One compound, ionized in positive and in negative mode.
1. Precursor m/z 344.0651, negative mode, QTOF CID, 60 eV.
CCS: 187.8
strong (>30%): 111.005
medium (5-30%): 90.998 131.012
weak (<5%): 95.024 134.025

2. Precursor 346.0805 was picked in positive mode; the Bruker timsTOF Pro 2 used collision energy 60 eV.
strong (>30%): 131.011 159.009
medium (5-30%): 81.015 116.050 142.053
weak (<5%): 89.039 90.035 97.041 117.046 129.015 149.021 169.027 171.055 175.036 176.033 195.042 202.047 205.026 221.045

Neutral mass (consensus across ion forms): 345.0724 from 344.0651 as [M-H]-, 345.0732 from 346.0805 as [M+H]+
1. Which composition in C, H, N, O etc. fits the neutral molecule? C17H10F3N3O2
2. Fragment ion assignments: from the [M-H]- precursor, 134.025 C7H4NO2-, 131.012 C6H2F3-, 111.005 C6HF2-, 90.998 C6F-
3. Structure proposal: O=C(Nc1cccc(Oc2cccnn2)c1)c1cc(F)c(F)c(F)c1
